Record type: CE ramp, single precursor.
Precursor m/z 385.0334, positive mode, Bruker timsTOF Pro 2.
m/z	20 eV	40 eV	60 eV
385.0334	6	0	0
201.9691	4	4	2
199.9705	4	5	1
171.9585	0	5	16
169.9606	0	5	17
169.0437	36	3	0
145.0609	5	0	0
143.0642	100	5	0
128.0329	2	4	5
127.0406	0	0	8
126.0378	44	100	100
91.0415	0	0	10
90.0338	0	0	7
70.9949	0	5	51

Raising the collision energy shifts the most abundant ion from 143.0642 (C6H11N2S+) to 126.0378 (C6H8NS+).
1. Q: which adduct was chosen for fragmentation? [M+H]+
2. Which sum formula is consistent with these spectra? C14H17BrN4O2S
3. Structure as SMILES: CCc1nc(CNC(=O)NCc2cc(Br)cnc2OC)cs1
